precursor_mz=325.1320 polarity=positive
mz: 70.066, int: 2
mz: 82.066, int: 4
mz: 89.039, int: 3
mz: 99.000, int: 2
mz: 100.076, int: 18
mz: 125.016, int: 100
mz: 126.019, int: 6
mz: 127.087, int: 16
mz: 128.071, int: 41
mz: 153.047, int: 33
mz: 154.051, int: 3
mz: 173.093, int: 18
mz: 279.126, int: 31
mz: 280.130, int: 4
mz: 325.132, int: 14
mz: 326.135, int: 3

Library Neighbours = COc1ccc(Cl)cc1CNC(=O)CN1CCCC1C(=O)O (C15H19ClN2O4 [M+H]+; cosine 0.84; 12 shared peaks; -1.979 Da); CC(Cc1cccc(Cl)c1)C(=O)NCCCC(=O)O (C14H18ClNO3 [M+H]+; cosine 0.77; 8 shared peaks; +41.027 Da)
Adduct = [M+H]+
Formula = C16H21ClN2O3
Fragments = 279.126 C15H20ClN2O+, 173.093 C7H13N2O3+, 153.047 C9H10Cl+, 128.071 C6H10NO2+, 127.087 C6H11N2O+, 125.016 C7H6Cl+, 100.076 C5H10NO+, 82.066 C5H8N+
Neutral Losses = CH2O2 (formic acid (or H2O + CO)) to 279.126
Diagnostic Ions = 125.016 = chlorobenzyl; 70.066 = pyrrolinium (proline/pyrrolidine immonium)
Rdbe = 7
Groups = carboxylic acid; amide; tertiary amine; benzene ring; pyrrolidine; aryl chloride
Smiles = CCC(NC(=O)CN1CCCC1C(=O)O)c1ccc(Cl)cc1
Instrument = Bruker timsTOF Pro 2
Collision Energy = 20/40/60 eV combined
Ccs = 180.8
